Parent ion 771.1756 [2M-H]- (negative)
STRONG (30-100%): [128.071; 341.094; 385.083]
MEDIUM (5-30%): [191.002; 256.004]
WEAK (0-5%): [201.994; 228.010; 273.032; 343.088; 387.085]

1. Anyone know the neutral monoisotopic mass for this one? 386.0912
2. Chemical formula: C17H17F3N2O3S
3. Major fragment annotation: 128.071 C6H10NO2-
4. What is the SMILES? O=C(O)C1CCCN(C(=O)CCc2nc3cc(C(F)(F)F)ccc3s2)C1
5. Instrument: Bruker timsTOF Pro 2
6. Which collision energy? 60 eV
7. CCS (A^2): 255.1
